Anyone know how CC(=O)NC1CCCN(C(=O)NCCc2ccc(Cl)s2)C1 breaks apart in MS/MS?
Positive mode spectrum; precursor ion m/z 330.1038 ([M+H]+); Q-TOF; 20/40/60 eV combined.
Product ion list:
169.098 100 C8H13N2O2+
143.119 77 C7H15N2O+
84.081 58 C5H10N+
127.087 31 C6H11N2O+
330.105 17 C14H21ClN3O2S+
126.092 12 C7H12NO+
271.067 5 C12H16ClN2OS+
288.094 4 C12H19ClN3OS+
82.065 3 C5H8N+
100.076 3 C5H10NO+
144.988 3 C6H6ClS+
110.060 2 C6H8NO+
CCS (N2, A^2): 168.6
